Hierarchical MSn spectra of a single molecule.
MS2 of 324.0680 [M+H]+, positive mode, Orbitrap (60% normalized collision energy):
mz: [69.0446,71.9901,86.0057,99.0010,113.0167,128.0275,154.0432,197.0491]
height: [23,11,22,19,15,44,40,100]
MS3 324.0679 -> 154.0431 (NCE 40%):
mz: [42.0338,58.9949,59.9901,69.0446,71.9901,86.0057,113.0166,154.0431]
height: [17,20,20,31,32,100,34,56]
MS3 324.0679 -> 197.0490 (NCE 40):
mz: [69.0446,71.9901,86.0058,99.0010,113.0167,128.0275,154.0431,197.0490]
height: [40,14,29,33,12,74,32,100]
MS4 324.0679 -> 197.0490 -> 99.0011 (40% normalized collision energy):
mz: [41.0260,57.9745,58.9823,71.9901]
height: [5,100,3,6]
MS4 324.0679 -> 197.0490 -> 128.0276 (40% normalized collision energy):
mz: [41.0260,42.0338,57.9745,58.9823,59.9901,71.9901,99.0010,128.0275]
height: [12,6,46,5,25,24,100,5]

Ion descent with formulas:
C13H15ClN5OS+ -(C7H7ClN2O)-> C6H8N3S+
C13H15ClN5OS+ -(C6H6ClN)-> C7H9N4OS+ -(C4H6N2O)-> C3H3N2S+
C13H15ClN5OS+ -(C6H6ClN)-> C7H9N4OS+ -(C3H3NO)-> C4H6N3S+
Q: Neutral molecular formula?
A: C13H14ClN5OS
Q: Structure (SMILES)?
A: Cc1nnc(N2CC(NC(=O)Nc3cccc(Cl)c3)C2)s1
